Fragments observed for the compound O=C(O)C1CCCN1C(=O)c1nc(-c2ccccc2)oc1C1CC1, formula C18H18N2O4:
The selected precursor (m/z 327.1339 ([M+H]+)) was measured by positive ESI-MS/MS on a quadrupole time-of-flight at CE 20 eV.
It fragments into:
peak 184.0766 13
peak 212.0713 100
peak 230.0823 10
peak 281.1292 23
peak 327.1348 27
Ion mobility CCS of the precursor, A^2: 177.7
